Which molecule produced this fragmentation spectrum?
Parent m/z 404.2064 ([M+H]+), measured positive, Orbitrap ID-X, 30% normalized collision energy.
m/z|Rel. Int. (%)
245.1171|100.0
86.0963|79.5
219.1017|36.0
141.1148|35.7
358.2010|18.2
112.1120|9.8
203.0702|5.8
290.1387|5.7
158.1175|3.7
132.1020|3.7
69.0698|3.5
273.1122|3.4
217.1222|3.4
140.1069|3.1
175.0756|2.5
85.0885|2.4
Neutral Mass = 403.1995
Precursor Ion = C22H30NO6+
Fragments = 245.1171 C15H17O3+, 219.1017 C13H15O3+, 86.0963 C5H12N+
Diagnostic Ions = 86.0963 = leucine/isoleucine immonium
Formula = C22H29NO6
Rdbe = 9
Class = Organic acids and derivatives / Carboxylic acids and derivatives
Groups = carboxylic acid; amide; benzene ring
Name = EiM07-16925
Smiles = CCCc1cc(=O)oc2c(C)c(OC(C)C(=O)NC(C(=O)O)C(C)CC)ccc12
